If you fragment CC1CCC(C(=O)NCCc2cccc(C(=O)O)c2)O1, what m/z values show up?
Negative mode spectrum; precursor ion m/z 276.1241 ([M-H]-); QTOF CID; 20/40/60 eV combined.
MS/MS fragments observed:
72.0085	3
83.0495	5
91.0544	10
110.0606	15
128.0713	14
176.0716	27
214.1238	23
232.1332	5
276.1242	100
